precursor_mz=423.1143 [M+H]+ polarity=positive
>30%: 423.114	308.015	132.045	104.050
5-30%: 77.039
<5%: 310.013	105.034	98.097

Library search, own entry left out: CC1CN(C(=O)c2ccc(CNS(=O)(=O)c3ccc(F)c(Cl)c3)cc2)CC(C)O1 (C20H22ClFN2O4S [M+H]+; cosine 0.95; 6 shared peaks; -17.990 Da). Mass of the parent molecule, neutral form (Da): 422.1067. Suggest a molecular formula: C20H23ClN2O4S. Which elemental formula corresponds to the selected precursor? C20H24ClN2O4S+. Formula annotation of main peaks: 308.015 C14H11ClNO3S+, 132.045 C8H6NO+, 104.050 C7H6N+, 77.039 C6H5+. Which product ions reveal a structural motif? 77.039 = phenyl. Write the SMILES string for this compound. CC1CN(C(=O)c2ccc(CNS(=O)(=O)c3cccc(Cl)c3)cc2)CC(C)O1. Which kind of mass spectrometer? Bruker timsTOF Pro 2. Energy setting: stepped 20/40/60 eV. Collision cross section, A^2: 197.2.
